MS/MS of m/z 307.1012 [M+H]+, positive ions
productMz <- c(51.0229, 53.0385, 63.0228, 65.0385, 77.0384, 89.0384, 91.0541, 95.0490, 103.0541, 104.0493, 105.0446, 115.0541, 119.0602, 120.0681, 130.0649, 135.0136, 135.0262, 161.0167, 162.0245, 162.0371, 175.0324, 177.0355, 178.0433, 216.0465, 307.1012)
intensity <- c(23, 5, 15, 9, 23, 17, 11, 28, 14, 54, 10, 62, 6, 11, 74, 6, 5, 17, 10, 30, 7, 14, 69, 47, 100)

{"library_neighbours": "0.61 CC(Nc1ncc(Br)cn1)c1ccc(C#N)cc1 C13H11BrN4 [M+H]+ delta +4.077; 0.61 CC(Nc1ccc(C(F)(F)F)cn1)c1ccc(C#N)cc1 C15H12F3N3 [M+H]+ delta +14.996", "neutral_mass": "306.0939", "formula": "C17H14N4S", "fragments": "216.0465 C10H8N4S+; 178.0433 C8H8N3S+; 162.0371 C9H8NS+; 161.0167 C8H5N2S+; 130.0649 C9H8N+; 115.0541 C9H7+; 103.0541 C8H7+; 77.0384 C6H5+", "diagnostic_ions": "77.0384 = phenyl", "smiles": "C1=C(c2ccccc2)Sc2nnc(-c3ccccc3)n2NC1", "instrument": "Orbitrap ID-X, MSn scans merged into one pseudo-MS2", "collision_energy": "stepped or merged NCE 20/40/45/60"}
